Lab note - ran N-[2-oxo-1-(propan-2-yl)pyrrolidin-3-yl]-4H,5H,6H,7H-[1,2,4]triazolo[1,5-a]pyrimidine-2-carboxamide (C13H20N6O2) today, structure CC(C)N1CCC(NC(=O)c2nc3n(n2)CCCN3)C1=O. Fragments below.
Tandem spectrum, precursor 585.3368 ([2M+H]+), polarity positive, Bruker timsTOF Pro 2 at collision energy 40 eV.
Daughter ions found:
High:
293.173 [C13H21N6O2+]
Mid:
275.162 [C13H19N6O+], 126.092 [C7H12NO+]
Low:
247.168 [C12H19N6+]
